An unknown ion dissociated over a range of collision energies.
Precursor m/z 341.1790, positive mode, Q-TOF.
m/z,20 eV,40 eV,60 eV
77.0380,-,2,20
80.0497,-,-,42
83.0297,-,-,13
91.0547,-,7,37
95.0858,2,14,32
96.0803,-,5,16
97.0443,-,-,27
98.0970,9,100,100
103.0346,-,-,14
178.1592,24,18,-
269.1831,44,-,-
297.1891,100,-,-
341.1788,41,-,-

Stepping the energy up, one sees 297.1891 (C15H23F2N4+) lose its lead to 98.0970 (C6H12N+).
What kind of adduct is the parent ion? [M+H]+. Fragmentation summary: 297.1891 C15H23F2N4+, 178.1592 C12H20N+, 98.0970 C6H12N+, 96.0803 C6H10N+, 95.0858 C7H11+, 91.0547 C7H7+, 80.0497 C5H6N+, 77.0380 C6H5+. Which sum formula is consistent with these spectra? C16H22F2N4O2. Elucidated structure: O=C(O)c1nnn(C2CCN(CC3CC=CCC3)CC2)c1C(F)F.
